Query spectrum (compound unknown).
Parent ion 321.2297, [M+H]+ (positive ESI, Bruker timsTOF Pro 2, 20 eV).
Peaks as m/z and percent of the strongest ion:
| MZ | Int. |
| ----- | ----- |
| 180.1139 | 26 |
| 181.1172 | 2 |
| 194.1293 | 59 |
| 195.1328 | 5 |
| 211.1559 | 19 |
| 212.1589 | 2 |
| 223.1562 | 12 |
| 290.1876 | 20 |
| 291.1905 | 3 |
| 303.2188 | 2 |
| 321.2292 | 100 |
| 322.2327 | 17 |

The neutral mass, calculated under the [M+H]+ assumption, is 321.2297 - 1.0073 = 320.2224 Da.
Elemental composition C17H28N4O2 (+3.7 ppm, RDBE 6), picked from 12 formulas within 10 ppm.
Key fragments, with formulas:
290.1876 C16H24N3O2+, loss of methylamine (CH5N)
223.1562 C11H19N4O+, loss of C6H10O
211.1559 C10H19N4O+, loss of C7H10O
194.1293 C10H16N3O+, loss of C7H13NO
180.1139 C9H14N3O+, loss of C8H15NO
Fragment-to-structure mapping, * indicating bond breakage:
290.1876 *CCN(CCC1(*)CCOCC1)C(=O)c1cc(C(C)C)[nH]n1
223.1562 *CN(CCN(*)C)C(=O)c1cc(C(C)C)[nH]n1
211.1559 *N(C)CCN(*)C(=O)c1cc(C(C)C)[nH]n1
Identified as CC(C)c1cc(C(=O)N2CCN(C)C3(CCOCC3)CC2)n[nH]1 (molecular formula C17H28N4O2).
